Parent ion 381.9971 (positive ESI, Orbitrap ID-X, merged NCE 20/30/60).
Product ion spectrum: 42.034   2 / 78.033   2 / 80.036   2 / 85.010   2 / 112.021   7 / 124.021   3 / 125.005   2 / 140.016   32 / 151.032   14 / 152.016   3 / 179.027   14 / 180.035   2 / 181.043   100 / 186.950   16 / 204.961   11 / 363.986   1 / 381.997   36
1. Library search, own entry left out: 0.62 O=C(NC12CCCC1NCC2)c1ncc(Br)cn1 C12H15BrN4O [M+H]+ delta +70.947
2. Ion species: [M+H]+
3. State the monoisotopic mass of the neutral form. 380.9895
4. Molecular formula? C13H12BrN5O2S
5. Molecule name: 4-bromo-N-(2,6-dimethyl-4-oxothieno[2,3-d]pyrimidin-3(4H)-yl)-1-methyl-1H-pyrazole-3-carboxamide
6. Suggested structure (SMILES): Cc1cc2c(=O)n(NC(=O)c3nn(C)cc3Br)c(C)nc2s1
